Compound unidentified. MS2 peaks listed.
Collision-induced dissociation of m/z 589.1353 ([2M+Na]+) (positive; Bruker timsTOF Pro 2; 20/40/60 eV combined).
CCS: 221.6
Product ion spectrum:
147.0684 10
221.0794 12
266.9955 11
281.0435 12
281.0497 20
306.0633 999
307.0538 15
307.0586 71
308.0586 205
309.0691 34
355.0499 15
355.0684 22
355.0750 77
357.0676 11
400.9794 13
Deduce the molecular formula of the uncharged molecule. C12H14ClN3O3. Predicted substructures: amide; urea; piperidine; furan; aryl chloride. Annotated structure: CN1C(=O)NC2CN(C(=O)c3ccoc3Cl)CCC21. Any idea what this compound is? (3aR,7aS)-5-(2-chlorofuran-3-carbonyl)-1-methyl-octahydro-1H-imidazo[4,5-c]pyridin-2-one.
